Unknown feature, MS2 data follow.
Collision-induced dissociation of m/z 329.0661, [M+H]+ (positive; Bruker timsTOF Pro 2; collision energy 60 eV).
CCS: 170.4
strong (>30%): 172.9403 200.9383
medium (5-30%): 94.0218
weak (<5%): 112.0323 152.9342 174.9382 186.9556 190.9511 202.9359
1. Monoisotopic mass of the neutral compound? 328.0587
2. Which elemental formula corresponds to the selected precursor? C14H19BrFN2O+
3. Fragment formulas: 172.9403 C6H3BrF+, 94.0218 C6H3F+
4. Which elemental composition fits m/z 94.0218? C6H3F+
5. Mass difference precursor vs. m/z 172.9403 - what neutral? C8H16N2O
6. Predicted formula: C14H18BrFN2O
7. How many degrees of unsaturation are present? 6
8. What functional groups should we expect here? amide, primary amine, benzene ring, piperidine, aryl fluoride, aryl bromide
9. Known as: 1-[1-(3-bromo-5-fluorobenzoyl)piperidin-3-yl]ethan-1-amine
10. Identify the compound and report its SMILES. CC(N)C1CCCN(C(=O)c2cc(F)cc(Br)c2)C1
